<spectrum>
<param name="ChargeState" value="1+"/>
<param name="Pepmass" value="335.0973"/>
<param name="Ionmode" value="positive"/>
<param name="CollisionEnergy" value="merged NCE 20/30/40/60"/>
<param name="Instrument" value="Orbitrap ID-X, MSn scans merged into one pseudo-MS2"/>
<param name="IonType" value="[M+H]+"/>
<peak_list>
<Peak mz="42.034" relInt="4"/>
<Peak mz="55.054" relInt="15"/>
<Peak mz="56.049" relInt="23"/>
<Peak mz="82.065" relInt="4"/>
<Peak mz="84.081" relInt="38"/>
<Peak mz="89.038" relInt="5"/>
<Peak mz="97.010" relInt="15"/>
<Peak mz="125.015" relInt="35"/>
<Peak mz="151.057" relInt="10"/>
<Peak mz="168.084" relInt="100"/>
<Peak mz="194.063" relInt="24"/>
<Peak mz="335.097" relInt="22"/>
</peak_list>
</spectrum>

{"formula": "C17H19ClN2OS", "smiles": "O=C(NCc1ccc(Cl)cc1)N1CCC(c2ccsc2)CC1"}
